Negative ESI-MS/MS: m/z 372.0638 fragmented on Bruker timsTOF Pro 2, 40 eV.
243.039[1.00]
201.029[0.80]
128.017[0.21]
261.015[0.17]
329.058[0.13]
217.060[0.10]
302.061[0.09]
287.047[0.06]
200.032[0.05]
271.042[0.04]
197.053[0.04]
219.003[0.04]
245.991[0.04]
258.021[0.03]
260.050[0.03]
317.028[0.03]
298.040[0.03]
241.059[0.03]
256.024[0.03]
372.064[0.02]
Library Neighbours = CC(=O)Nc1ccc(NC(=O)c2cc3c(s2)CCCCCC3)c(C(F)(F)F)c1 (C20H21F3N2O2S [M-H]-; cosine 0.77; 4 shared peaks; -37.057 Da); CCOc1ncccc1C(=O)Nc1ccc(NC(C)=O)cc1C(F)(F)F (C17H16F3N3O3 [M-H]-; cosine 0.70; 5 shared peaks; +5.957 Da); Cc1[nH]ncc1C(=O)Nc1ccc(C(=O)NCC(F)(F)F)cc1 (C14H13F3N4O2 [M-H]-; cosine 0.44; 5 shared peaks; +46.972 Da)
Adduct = [M-H]-
Formula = C15H14F3N3O3S
Precursor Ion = C15H13F3N3O3S-
Fragments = 243.039 C10H6F3N2O2-, 201.029 C8H4F3N2O-, 128.017 C5H6NOS-
Rdbe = 9
Groups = amide, methoxy, benzene ring, thiazole, trifluoromethyl
Smiles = COCc1nc(C(=O)Nc2ccc(NC(C)=O)cc2C(F)(F)F)cs1
